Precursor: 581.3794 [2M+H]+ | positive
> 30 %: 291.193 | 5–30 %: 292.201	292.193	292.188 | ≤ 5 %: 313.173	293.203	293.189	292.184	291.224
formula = C14H22N6O
fragments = 291.193 C14H23N6O+
instrument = Bruker timsTOF Pro 2
collision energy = 20 eV
ccs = 273.0
